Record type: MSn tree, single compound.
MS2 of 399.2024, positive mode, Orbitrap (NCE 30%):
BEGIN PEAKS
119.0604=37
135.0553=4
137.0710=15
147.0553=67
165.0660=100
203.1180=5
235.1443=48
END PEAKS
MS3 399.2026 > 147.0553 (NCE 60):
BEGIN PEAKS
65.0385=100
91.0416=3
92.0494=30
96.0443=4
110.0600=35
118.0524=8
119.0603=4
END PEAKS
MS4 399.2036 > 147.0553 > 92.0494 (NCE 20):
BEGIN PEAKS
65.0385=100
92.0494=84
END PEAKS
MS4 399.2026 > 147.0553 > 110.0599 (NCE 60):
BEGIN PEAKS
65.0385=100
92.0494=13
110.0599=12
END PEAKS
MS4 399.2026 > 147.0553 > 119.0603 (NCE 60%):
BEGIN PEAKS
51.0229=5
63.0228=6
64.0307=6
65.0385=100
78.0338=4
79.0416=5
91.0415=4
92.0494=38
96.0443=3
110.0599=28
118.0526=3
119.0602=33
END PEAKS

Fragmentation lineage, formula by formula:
C21H27N4O4+ -(C13H20N2O3)-> C8H7N2O+ -(C2HNO)-> C6H6N+
C21H27N4O4+ -(C13H20N2O3)-> C8H7N2O+ -(CO)-> C7H7N2+
Q: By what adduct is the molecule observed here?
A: [M+H]+
Q: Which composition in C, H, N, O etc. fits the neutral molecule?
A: C21H26N4O4
Q: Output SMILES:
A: COC(=O)c1ccc(N2CCN(C(=O)c3cn[nH]c3C3CCCO3)C(C)C2)cc1
